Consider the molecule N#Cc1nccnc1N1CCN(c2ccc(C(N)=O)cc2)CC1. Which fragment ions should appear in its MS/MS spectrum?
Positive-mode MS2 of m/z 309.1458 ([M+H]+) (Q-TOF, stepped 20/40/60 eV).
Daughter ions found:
strong (>30%): 292.1197 [C16H14N5O+]
medium (5-30%): 77.0385 [C6H5+] 91.0543 118.0415 [C6H4N3+] 118.0649 [C8H8N+] 120.0809 [C8H10N+] 131.0728 [C9H9N+] 146.0619 [C9H8NO+] 147.0668 [C7H7N4+] 173.0823 [C9H9N4+] 266.1401 [C15H16N5+]
weak (<5%): 93.0447 103.0549 [C8H7+] 117.0576 [C8H7N+] 120.0561 [C6H6N3+] 163.0863 [C9H11N2O+]
